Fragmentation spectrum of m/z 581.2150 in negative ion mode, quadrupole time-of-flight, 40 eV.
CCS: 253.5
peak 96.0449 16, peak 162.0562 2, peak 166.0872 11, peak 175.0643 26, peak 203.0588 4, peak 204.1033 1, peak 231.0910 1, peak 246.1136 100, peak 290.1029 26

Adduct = [2M-H]-
Formula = C15H17NO5
Fragments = 290.1029 C15H16NO5-; 246.1136 C14H16NO3-; 203.0588 C11H9NO3-; 175.0643 C10H9NO2-; 166.0872 C9H12NO2-; 96.0449 C5H6NO-
Smiles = Cc1oc(C(C)C)cc1C(=O)NCc1ccc(C(=O)O)o1
